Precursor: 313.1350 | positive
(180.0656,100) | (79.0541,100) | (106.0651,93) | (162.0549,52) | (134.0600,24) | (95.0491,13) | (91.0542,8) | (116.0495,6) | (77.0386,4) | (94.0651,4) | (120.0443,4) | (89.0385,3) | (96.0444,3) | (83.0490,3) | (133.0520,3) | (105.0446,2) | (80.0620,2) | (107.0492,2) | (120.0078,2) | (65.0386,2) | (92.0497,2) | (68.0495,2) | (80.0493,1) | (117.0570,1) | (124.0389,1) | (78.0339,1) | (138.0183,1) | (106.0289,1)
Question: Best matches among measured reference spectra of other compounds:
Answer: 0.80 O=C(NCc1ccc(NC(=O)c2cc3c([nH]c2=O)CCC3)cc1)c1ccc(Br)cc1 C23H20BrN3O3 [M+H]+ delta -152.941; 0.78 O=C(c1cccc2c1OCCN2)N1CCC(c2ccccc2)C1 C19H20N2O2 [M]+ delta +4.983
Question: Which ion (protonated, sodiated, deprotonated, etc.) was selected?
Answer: [M+H]+
Question: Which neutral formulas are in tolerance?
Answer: C9H19F2N6O2P (+0.7 ppm), C18H17FN2O2 (+1.0 ppm), C9H20N4O8 (-1.2 ppm), C10H24N4O3S2 (-4.0 ppm), C17H22ClFO2 (-4.8 ppm); 22 CHNOPSFCl formulas within 5 ppm
Question: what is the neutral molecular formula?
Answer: C18H17FN2O2
Question: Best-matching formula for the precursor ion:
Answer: C18H18FN2O2+
Question: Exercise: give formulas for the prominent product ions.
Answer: 162.0549 C9H8NO2+, 134.0600 C8H8NO+, 106.0651 C7H8N+
Question: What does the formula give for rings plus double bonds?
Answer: 11
Question: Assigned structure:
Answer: O=C(c1ccc(C2CC2)[nH]c1=O)N1CCCc2cc(F)ccc21
Question: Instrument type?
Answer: Orbitrap ID-X
Question: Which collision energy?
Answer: NCE 60%
